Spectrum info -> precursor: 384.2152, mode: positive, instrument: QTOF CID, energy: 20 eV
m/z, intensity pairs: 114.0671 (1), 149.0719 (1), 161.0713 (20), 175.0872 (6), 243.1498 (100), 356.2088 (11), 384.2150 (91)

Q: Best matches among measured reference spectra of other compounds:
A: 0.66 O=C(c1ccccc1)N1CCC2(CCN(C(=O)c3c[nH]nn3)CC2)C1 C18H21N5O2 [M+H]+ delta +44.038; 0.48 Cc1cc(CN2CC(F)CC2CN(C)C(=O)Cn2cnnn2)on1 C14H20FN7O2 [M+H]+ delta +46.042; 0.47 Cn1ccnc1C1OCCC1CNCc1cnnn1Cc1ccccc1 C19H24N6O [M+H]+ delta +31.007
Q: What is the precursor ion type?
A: [M+H]+
Q: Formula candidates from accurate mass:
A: C19H25N7O2 (+2.5 ppm), C14H31FN5O4P (-4.8 ppm), C17H35FNO3PS (+5.2 ppm); 50 CHNOPSFCl formulas within 10 ppm
Q: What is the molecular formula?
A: C19H25N7O2
Q: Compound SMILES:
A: Cc1ccc2oc(N3CCC(C(C)NC(=O)CCn4cnnn4)CC3)nc2c1
